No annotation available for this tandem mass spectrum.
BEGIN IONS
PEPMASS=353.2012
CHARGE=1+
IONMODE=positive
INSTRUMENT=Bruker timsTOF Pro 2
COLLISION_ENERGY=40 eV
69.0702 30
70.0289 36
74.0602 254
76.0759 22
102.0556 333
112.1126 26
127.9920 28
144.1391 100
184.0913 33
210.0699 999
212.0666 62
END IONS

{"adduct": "[M+H]+", "formula": "C17H28N4O2S", "smiles": "COCCN(C(=O)Nc1nnc(C2CCCCC2)s1)C1CCCC1", "name": "1-(5-cyclohexyl-1,3,4-thiadiazol-2-yl)-3-cyclopentyl-3-(2-methoxyethyl)urea"}
